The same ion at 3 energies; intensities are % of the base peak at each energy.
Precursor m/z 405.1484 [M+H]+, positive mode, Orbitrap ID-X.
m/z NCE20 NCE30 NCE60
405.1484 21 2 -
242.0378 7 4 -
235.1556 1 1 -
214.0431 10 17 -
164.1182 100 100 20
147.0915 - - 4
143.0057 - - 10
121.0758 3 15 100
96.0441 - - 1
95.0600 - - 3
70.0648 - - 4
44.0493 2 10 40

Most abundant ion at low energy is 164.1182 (C9H14N3+); at high energy it is 121.0758 (C7H9N2+).
Q: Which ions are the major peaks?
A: 214.0431 C10H10ClFNO+; 164.1182 C9H14N3+; 121.0758 C7H9N2+; 44.0493 C2H6N+
Q: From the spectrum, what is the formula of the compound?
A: C20H22ClFN4O2
Q: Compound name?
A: 2-(2-CHLORO-6-FLUOROPHENYL)-N-{1-OXO-1-[4-(PYRIDIN-2-YL)PIPERAZIN-1-YL]PROPAN-2-YL}ACETAMIDE
Q: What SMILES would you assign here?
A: CC(NC(=O)Cc1c(F)cccc1Cl)C(=O)N1CCN(c2ccccn2)CC1
